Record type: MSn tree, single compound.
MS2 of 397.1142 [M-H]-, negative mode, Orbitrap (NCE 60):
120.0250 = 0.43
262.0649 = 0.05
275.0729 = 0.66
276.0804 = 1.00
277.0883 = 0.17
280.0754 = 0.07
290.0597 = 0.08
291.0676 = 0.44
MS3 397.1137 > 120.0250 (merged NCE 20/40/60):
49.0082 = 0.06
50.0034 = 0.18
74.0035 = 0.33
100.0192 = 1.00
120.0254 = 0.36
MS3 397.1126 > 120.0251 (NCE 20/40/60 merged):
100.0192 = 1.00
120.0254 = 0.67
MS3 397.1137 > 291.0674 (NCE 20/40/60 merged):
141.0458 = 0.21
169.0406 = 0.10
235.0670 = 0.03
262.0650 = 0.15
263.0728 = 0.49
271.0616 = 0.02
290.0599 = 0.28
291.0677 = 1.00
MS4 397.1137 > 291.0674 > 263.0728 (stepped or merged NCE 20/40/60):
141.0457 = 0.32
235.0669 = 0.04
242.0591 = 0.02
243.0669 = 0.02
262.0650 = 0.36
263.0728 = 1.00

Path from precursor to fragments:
C20H18FN4O2S- -(C13H15N3O2S)-> C7H3FN-
C20H18FN4O2S- -(C13H15N3O2S)-> C7H3FN-
- Give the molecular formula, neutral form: C20H19FN4O2S
- What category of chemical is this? Organoheterocyclic compounds > Quinolines and derivatives > Aminoquinolines and derivatives
- Output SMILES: CC(C)(C)S(=O)(=O)c1ccc2nccc(Nc3n[nH]c4ccc(F)cc34)c2c1
